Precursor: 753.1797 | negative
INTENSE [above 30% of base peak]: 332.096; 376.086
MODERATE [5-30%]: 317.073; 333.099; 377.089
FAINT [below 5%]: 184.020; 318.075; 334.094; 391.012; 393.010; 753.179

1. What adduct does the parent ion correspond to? [2M-H]-
2. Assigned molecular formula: C18H19NO6S
3. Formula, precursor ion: C36H37N2O12S2-
4. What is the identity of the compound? 2-{4-methoxy-3-[(7-methyl-3,4-dihydro-2H-1,4-benzoxazin-4-yl)sulfonyl]phenyl}acetic acid
5. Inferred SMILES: c12cc(C)ccc1N(S(=O)(=O)c1cc(CC(=O)O)ccc1OC)CCO2
6. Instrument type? Bruker timsTOF Pro 2
7. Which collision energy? 20 eV
8. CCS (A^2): 250.0
